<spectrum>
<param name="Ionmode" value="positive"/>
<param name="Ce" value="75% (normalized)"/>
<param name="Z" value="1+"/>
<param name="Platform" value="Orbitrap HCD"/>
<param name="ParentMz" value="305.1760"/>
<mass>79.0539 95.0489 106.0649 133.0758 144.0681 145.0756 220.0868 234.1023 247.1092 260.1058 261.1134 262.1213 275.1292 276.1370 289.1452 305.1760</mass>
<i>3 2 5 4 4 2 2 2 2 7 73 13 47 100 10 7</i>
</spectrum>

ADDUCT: [M+H]+
FORMULA: C19H20N4
SMILES: c12nc(CCC)[nH]c1cc(-c1nc3ccccc3n1C)cc2C
